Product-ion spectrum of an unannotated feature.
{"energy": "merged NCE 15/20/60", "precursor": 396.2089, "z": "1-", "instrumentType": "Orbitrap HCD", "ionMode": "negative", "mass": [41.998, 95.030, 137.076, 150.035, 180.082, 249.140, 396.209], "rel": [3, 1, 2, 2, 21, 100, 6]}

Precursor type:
[M-H]-
Formula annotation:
C23H28FN3O2
Suggested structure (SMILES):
CC1(C(=O)NCc2ccc(F)cc2)CCCN(C(=O)NCCc2ccccc2)C1
What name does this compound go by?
N3-[(4-FLUOROPHENYL)METHYL]-3-METHYL-N1-(2-PHENYLETHYL)PIPERIDINE-1,3-DICARBOXAMIDE
